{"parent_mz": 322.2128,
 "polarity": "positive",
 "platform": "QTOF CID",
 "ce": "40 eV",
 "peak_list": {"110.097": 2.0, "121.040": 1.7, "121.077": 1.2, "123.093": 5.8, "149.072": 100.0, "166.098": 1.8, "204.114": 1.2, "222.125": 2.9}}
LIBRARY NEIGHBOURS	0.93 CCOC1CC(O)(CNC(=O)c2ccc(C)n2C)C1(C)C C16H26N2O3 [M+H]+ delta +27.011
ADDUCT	[M+H]+
CANDIDATE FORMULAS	C17H27N3O3 (+0.9 ppm), C11H28N7O2P (+4.1 ppm), C15H32NO4P (-4.3 ppm), C15H26F3N3O (+8.5 ppm); 15 CHNOPSFCl formulas within 10 ppm
FORMULA	C17H27N3O3
GROUPS	amide, alcohol, pyrazole
SMILES	c1nn2c(c1C(=O)NCC1(O)CC(OCC)C1(C)C)CCCC2
NAME	N-[(3-ethoxy-1-hydroxy-2,2-dimethylcyclobutyl)methyl]-4H,5H,6H,7H-pyrazolo[1,5-a]pyridine-3-carboxamide
